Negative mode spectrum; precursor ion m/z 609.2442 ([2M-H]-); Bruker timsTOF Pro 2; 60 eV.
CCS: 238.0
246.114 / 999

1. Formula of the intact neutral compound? C16H19NO5
2. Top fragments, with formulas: 246.114 C14H16NO3-
3. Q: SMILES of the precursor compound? c1cc(OCC(=O)O)ccc1C(=O)N1CCOCC2(CC2)C1
